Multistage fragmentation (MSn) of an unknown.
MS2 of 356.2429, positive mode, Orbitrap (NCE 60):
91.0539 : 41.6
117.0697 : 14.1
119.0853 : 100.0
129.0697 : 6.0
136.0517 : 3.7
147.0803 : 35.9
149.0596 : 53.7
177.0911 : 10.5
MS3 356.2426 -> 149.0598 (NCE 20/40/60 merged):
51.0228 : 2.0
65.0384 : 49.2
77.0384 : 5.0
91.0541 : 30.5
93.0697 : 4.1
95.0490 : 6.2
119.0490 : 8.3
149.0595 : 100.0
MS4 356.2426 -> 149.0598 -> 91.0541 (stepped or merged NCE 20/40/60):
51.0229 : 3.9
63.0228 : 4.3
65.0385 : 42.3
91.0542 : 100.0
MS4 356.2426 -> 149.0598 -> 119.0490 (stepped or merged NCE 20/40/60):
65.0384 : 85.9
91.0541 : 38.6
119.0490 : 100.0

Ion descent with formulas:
C19H34NO5+ -(C10H25NO3)-> C9H9O2+ -(C2H2O2)-> C7H7+
C19H34NO5+ -(C10H25NO3)-> C9H9O2+ -(CH2O)-> C8H7O+
Which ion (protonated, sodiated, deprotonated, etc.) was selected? [M+NH4]+
What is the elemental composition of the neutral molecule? C19H30O5
Compound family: Organoheterocyclic compounds / Benzodioxoles
Identified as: Piperonyl butoxide
Can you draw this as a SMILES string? CCCCOCCOCCOCc1cc2c(cc1CCC)OCO2
